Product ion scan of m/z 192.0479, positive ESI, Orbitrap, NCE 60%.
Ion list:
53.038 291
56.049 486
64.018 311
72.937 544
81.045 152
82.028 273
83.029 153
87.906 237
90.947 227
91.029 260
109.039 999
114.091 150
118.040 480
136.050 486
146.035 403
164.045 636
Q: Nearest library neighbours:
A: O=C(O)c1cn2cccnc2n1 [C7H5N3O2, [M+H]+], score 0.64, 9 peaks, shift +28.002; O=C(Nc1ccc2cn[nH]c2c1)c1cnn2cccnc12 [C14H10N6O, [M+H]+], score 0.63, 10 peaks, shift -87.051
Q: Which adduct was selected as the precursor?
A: [M+H-H2O]+
Q: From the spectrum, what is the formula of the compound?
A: C10H11NO2S
Q: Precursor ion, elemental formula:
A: C10H10NOS+
Q: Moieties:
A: carboxylic acid; thiazole
Q: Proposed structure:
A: c1(C2CC2)nc(C2CC2)c(C(=O)O)s1
